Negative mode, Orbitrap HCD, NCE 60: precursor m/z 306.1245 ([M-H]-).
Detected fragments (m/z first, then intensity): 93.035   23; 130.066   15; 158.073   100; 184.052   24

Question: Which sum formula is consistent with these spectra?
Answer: C18H17N3O2
Question: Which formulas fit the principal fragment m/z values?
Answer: 184.052 C10H6N3O-, 158.073 C9H8N3-, 93.035 C6H5O-
Question: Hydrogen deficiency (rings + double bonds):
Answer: 12
Question: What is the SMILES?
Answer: c1cc(NC(=O)c2ccccc2OCC)ccc1-c1ccn[nH]1
Question: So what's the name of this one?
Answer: 2-ethoxy-N-[4-(1H-pyrazol-3-yl)phenyl]benzamide
